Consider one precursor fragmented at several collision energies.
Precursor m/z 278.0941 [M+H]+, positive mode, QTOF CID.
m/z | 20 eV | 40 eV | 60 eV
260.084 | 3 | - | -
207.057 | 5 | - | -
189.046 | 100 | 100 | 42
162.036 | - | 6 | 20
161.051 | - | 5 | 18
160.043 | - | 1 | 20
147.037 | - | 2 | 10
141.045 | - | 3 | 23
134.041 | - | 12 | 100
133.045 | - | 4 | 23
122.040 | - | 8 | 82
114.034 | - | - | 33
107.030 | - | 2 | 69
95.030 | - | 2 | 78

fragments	189.046 C10H6FN2O+; 161.051 C9H6FN2+; 160.043 C9H5FN2+; 141.045 C9H5N2+; 95.030 C6H4F+
formula	C13H12FN3O3
smiles	O=C(O)CCNC(=O)c1cnn(-c2ccccc2F)c1
